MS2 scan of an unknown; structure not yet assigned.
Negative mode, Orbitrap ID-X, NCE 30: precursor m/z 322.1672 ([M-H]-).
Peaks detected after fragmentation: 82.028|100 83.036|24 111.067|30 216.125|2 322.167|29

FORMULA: C18H21N5O
SMILES: c1cc(CNc2ccc(CNc3ncn[nH]3)cc2)ccc1OCC
